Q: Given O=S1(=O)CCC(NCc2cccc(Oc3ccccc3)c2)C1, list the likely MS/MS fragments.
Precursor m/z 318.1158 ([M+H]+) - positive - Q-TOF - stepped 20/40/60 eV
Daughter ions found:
{"ms2": {"77.0385": 3, "115.0545": 7, "127.0543": 5, "128.0620": 5, "129.0703": 6, "152.0628": 2, "153.0705": 11, "154.0771": 7, "155.0862": 11, "165.0706": 11, "168.0575": 12, "181.0656": 6, "182.0727": 6, "183.0811": 100, "318.1161": 3}}
